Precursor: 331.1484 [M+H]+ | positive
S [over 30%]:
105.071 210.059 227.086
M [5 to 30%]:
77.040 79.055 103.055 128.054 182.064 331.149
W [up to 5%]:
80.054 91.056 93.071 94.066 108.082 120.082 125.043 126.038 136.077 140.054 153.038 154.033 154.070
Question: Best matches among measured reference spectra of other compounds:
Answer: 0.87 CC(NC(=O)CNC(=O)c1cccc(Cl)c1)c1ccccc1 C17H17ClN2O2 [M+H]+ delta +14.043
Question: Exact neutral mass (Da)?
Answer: 330.1402
Question: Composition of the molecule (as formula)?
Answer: C18H22N2O2S
Question: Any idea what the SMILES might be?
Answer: CC(NC(=O)CSCc1noc2c1CCCC2)c1ccccc1
Question: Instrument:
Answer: Bruker timsTOF Pro 2
Question: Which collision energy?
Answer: stepped 20/40/60 eV
Question: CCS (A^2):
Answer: 184.1
